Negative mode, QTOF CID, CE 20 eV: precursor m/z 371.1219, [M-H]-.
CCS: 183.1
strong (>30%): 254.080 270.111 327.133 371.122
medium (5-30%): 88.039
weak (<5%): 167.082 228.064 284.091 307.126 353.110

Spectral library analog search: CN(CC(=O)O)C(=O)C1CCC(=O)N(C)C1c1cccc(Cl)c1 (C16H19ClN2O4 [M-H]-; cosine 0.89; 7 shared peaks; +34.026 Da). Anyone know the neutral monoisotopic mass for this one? 372.1297. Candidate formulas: C15H21F5N2OS (-0.8 ppm), C17H19F3N2O4 (-1.4 ppm), C16H27Cl2FO4 (+5.7 ppm), C16H24ClF3O4 (-6.3 ppm), C19H20N2O6 (-8.0 ppm); 109 CHNOPSFCl formulas within 10 ppm. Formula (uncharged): C17H19F3N2O4. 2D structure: C(F)(F)(F)c1ccc(C2C(C(=O)N(C)CC(=O)O)CCC(=O)N2C)cc1.
